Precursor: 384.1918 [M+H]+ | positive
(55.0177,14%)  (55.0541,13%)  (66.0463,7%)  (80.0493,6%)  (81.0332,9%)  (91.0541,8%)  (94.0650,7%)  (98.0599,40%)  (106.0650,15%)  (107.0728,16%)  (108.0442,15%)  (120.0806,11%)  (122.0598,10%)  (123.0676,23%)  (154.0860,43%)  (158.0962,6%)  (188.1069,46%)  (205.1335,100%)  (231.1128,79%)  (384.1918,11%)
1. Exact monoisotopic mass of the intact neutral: 383.1845
2. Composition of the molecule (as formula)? C21H25N3O4
3. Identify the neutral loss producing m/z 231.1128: C8H11NO2
4. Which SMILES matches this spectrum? COc1ccc(NC(=O)NCC2CC(=O)N(c3ccc(C)cc3)C2)cc1OC
5. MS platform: Orbitrap ID-X, MSn scans merged into one pseudo-MS2
6. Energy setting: merged NCE 20/30/40/60
